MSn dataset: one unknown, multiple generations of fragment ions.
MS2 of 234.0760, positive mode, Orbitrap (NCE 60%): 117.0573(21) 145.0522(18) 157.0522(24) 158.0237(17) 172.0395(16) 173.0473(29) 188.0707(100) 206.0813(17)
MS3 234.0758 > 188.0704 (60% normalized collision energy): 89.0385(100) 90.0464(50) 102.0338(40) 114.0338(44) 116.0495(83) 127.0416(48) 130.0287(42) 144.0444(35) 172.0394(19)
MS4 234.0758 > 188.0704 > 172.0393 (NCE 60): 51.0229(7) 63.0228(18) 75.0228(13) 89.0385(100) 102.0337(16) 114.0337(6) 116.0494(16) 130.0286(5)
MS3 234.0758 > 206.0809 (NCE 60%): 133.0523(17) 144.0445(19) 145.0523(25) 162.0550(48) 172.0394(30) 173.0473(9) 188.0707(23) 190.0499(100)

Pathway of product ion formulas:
C12H12NO4+ -(CH2O2)-> C11H10NO2+ -(CH4)-> C10H6NO2+
C12H12NO4+ -(CO)-> C11H12NO3+
Q: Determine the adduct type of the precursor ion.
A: [M+H]+
Q: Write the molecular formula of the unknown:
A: C12H11NO4
Q: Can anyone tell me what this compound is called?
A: 6,7-Dimethoxyquinoline-2-carboxylic acid
Q: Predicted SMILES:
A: COc1cc2ccc(C(=O)O)nc2cc1OC
